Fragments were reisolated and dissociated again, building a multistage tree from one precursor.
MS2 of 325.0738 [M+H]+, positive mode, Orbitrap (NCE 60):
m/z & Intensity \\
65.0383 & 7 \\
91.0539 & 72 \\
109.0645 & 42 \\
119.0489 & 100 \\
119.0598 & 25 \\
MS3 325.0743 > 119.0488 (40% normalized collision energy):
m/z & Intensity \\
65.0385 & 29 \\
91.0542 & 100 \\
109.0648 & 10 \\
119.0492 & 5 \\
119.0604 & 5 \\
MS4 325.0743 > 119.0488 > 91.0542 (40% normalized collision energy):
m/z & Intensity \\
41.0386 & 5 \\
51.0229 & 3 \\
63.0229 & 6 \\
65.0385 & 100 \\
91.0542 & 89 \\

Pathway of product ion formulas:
C18H14ClN2O2+ -(C10H7ClN2O)-> C8H7O+ -(CO)-> C7H7+
1. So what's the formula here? C18H13ClN2O2
2. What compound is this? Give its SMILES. Cc1ccc(C(=O)Oc2cc(Cl)nnc2-c2ccccc2)cc1
